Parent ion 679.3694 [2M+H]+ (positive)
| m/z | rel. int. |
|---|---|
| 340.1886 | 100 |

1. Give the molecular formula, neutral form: C17H21N7O
2. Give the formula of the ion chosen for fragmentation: C34H43N14O2+
3. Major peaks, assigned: 340.1886 C17H22N7O+
4. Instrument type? Bruker timsTOF Pro 2
5. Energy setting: 20 eV
6. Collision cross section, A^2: 242.1
